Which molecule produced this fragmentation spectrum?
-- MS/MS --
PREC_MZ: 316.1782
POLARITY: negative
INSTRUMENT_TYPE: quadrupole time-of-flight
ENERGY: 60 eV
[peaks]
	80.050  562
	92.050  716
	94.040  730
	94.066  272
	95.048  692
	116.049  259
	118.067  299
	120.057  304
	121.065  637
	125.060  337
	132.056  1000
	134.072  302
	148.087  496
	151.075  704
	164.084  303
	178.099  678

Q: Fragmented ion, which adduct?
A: [M-H]-
Q: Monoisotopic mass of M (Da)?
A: 317.1852
Q: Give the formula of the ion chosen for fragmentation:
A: C16H22N5O2-
Q: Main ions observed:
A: 178.099 C9H12N3O-; 132.056 C7H6N3-; 94.040 C4H4N3-; 92.050 C6H6N-; 80.050 C5H6N-
Q: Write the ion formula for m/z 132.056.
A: C7H6N3-
Q: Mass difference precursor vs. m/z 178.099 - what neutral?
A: C7H10N2O
Q: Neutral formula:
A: C16H23N5O2
Q: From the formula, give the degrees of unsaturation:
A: 8
Q: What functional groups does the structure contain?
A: amide; methoxy; piperidine
Q: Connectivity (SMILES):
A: COCc1n[nH]c(C2CCCCN2C(=O)c2ccc(C)n2C)n1
